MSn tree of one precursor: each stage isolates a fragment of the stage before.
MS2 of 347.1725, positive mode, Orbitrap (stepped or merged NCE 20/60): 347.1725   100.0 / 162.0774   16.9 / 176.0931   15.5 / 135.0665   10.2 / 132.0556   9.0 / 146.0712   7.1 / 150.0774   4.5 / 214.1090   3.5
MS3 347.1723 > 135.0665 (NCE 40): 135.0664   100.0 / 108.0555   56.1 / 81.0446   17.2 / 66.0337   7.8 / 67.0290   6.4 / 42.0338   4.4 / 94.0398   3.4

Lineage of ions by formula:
C18H19N8+ -(C12H12N4)-> C6H7N4+
Question: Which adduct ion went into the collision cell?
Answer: [M+H]+
Question: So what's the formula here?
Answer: C18H18N8
Question: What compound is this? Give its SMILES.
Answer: Cn1cnc2c(N3CC4CN(c5ncccc5C#N)CC4C3)ncnc21
